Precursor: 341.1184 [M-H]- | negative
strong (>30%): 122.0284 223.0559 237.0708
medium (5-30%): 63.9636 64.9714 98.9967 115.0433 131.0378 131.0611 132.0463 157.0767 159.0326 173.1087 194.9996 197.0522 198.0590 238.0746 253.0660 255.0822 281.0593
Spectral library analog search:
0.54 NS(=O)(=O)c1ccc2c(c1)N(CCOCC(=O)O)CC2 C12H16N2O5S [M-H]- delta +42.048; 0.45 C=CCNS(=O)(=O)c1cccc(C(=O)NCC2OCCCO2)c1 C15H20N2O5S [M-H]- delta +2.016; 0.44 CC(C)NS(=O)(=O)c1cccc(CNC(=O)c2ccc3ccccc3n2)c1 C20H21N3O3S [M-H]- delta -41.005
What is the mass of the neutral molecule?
342.1249
Formulas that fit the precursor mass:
C15H22N2O5S (+2.1 ppm), C17H20F2O5 (-6.4 ppm), C14H25F2O3PS (+7.8 ppm), C19H14N6O (+8.1 ppm); 75 CHNOPSFCl formulas within 10 ppm
Composition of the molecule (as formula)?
C15H22N2O5S
Which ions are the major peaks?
281.0593 C12H13N2O4S-, 237.0708 C11H13N2O2S-, 223.0559 C10H11N2O2S-, 194.9996 C8H5NO3S-, 132.0463 C8H6NO-, 131.0378 C8H5NO-, 122.0284 C3H8NO2S-, 98.9967 C3HNO3-
SMILES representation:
CC(C)NS(=O)(=O)c1cccc(C(=O)NCC(=O)OC(C)C)c1
Instrument:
Bruker timsTOF Pro 2
Energy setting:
40 eV
Collision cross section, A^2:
180.1
